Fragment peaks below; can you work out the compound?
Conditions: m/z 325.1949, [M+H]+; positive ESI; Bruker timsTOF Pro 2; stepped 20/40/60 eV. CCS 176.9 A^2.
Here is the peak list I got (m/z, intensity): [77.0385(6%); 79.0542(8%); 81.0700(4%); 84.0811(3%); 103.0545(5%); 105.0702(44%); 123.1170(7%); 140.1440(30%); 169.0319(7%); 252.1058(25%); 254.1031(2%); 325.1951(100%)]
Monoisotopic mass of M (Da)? 324.1871
Which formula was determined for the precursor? C17H29N2O2S+
For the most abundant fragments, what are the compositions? 252.1058 C13H18NO2S+, 169.0319 C8H9O2S+, 140.1440 C9H18N+, 105.0702 C8H9+, 79.0542 C6H7+
Annotation, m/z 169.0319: C8H9O2S+
Neutral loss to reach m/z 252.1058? C4H11N
Structurally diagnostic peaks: 84.0811 = tetrahydropyridinium (piperidine type), 77.0385 = phenyl
Formula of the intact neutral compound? C17H28N2O2S
Rings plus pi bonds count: 5
Key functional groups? secondary amine; sulfonamide; benzene ring; piperidine
Write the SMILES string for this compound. C1(C)(C)CC(NS(=O)(=O)c2ccc(C)cc2C)CC(C)(C)N1
